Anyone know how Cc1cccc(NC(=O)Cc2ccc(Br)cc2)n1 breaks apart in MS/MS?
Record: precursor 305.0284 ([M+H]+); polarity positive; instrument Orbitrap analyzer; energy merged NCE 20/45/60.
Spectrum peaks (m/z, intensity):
# mass,RelativeIntensity,label
65.038,0.067,
92.049,0.139,C6H6N+
109.076,0.950,C6H9N2+
110.060,0.265,
168.965,0.413,C7H6Br+
208.100,0.051,C14H12N2+
287.018,0.221,C14H12BrN2+
305.028,1.000,C14H14BrN2O+
